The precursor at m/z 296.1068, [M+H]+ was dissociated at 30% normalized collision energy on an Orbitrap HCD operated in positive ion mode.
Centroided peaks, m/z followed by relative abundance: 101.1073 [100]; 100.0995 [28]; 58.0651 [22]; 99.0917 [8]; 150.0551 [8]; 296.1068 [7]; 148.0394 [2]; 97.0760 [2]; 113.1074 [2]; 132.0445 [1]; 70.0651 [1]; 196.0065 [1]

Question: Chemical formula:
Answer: C13H17N3O3S
Question: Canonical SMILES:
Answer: CN1CCN(S(=O)(=O)Cc2noc3ccccc23)CC1
